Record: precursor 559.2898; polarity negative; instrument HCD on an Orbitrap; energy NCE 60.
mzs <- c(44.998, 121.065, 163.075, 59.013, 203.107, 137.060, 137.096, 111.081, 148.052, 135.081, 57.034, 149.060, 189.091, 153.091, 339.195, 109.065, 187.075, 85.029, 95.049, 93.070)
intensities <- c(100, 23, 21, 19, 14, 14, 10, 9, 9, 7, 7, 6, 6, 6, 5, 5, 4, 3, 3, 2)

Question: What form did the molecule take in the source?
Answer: [M+HCOO]-
Question: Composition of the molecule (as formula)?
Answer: C30H42O7
Question: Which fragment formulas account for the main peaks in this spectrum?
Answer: 203.107 C13H15O2-, 163.075 C10H11O2-, 137.096 C9H13O-, 137.060 C8H9O2-, 121.065 C8H9O-
Question: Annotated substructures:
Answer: ketone; alcohol; steroid-type tetracycle
Question: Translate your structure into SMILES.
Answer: CC(C)(O)C=CC(=O)C(C)(O)C1C(O)CC2(C)C3CC=C4C(C=C(O)C(=O)C4(C)C)C3(C)C(=O)CC12C
Question: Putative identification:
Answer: Cucurbitacin I
